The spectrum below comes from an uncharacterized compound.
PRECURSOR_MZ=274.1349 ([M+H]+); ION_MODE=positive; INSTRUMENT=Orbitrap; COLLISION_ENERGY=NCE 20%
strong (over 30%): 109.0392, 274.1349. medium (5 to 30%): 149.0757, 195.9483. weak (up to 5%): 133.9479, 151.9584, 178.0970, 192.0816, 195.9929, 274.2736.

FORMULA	C15H16FN3O
SMILES	Cn1cc(C(=O)N2CCCC2c2cccc(F)c2)cn1
